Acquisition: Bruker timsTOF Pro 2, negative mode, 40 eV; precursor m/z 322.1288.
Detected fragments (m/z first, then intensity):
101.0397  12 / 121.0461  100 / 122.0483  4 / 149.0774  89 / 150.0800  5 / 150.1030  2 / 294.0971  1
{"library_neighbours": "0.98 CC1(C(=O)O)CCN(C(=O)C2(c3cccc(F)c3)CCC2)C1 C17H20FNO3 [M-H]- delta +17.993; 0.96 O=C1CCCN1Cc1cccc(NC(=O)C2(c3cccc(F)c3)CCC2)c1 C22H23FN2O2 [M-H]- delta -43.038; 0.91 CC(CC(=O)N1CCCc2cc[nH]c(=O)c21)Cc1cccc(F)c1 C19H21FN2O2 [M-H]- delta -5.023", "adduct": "[M-H]-", "formula": "C17H22FNO2S", "fragments": "149.0774 C10H10F-; 121.0461 C8H6F-; 101.0397 C8H5-", "smiles": "O=C(NCC1(O)CCSCC1)C1(c2cccc(F)c2)CCC1", "name": "1-(3-fluorophenyl)-N-[(4-hydroxythian-4-yl)methyl]cyclobutane-1-carboxamide"}
